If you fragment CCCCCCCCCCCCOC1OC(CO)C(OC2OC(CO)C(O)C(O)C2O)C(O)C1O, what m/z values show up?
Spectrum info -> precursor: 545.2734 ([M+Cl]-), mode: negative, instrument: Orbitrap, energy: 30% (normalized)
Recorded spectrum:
5-30%:
71.0135 [C3H3O2-]	113.0240 [C5H5O3-]	179.0558 [C6H11O6-]	347.2410
>30%:
89.0240 [C3H5O3-]	101.0241 [C4H5O3-]	119.0345 [C4H7O4-]	509.2955 [C24H45O11-]
